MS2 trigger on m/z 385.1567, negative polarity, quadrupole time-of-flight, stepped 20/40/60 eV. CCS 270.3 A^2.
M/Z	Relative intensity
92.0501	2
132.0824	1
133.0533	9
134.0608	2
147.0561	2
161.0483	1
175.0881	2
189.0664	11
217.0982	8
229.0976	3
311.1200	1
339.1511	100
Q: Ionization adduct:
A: [M+HCOO]-
Q: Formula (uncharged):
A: C20H21FN2O2
Q: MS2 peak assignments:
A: 339.1511 C20H20FN2O2-, 189.0664 C10H9N2O2-, 133.0533 C8H7NO-
Q: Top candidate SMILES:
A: CC(=O)Nc1ccc(C(=O)N(CCc2cccc(F)c2)C2CC2)cc1
